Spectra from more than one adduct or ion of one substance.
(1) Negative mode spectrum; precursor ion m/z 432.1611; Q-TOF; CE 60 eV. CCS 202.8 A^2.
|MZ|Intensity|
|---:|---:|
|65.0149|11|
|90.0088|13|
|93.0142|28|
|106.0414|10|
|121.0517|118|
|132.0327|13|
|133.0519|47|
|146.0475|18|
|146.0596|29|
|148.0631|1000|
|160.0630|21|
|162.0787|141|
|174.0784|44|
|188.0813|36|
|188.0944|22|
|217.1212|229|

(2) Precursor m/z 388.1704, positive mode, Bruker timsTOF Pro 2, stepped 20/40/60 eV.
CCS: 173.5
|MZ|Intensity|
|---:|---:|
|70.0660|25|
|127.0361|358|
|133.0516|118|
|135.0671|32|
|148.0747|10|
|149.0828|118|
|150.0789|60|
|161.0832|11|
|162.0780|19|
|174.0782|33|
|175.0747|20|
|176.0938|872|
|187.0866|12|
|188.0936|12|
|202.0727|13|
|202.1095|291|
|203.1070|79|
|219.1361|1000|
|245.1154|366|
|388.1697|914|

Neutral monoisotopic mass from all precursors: 387.1629 from 432.1611 as [M+HCOO]-; 387.1631 from 388.1704 as [M+H]+.
{"formula": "C18H19F2N7O", "fragments": "from the [M+H]+ precursor, 245.1154 C11H13N6O+", "name": "N-[(2,4-difluorophenyl)methyl]-4-{1-methyl-1H-pyrazolo[3,4-d]pyrimidin-4-yl}piperazine-1-carboxamide", "smiles": "Cn1ncc2c(N3CCN(C(=O)NCc4ccc(F)cc4F)CC3)ncnc21"}
